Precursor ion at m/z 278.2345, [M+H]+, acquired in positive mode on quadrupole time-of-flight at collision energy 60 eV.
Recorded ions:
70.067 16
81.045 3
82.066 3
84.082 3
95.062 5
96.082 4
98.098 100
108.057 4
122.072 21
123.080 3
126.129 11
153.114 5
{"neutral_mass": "277.2266", "precursor_ion": "C15H28N5+", "fragments": "153.114 C7H13N4+; 126.129 C8H16N+; 122.072 C6H8N3+; 98.098 C6H12N+; 70.067 C4H8N+", "diagnostic_ions": "84.082 = tetrahydropyridinium (piperidine type)", "formula": "C15H27N5", "rdbe": "5", "groups": "tertiary amine; aniline nitrogen; piperidine; pyrimidine", "smiles": "CN(C)c1nccc(N(C)CCC2CCCCN2C)n1"}
